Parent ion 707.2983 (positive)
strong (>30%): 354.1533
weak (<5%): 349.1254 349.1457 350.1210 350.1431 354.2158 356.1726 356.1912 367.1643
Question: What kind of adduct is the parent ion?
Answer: [2M+H]+
Question: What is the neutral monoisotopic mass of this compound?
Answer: 353.1463
Question: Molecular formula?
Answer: C16H18F3N5O
Question: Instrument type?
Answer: Bruker timsTOF Pro 2
Question: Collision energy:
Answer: 20 eV
Question: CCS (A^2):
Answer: 252.3
